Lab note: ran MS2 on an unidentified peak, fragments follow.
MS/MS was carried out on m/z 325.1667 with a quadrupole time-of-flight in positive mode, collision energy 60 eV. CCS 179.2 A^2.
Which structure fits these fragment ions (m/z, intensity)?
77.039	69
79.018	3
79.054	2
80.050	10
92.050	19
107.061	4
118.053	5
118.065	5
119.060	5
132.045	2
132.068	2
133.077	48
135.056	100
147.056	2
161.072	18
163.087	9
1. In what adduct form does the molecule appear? [M+H]+
2. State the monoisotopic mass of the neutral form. 324.1586
3. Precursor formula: C18H21N4O2+
4. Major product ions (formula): 163.087 C9H11N2O+; 161.072 C9H9N2O+; 135.056 C7H7N2O+; 133.077 C8H9N2+; 119.060 C7H7N2+; 92.050 C6H6N+; 80.050 C5H6N+; 77.039 C6H5+
5. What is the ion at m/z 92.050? C6H6N+
6. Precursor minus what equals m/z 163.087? C9H10N2O
7. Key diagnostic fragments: 77.039 = phenyl
8. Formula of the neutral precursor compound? C18H20N4O2
9. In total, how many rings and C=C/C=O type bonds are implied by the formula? 11
10. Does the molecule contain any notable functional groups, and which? amide; lactam; benzene ring; pyrazole
11. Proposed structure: CCn1nc(C2CC2)cc1C(=O)N1CC(=O)N(C)c2ccccc21
